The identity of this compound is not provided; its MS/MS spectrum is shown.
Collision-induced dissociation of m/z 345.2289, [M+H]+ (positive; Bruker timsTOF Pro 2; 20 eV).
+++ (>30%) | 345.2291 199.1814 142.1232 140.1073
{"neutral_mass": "344.2212", "precursor_ion": "C19H29N4O2+", "fragments": "199.1814 C11H23N2O+; 142.1232 C8H16NO+; 140.1073 C8H14NO+", "formula": "C19H28N4O2", "smiles": "CC(c1nnc(-c2ccccc2)o1)N(C)CC1CCN(CCO)CC1"}
